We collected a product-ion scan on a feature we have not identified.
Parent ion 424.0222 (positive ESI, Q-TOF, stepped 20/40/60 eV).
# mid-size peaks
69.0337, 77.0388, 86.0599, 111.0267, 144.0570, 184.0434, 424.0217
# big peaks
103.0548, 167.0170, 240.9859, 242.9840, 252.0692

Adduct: [M+H]+
Formula: C18H18BrNO4S
Smiles: O=C(CCCOc1ccccc1Br)NC1CS(=O)(=O)c2ccccc21
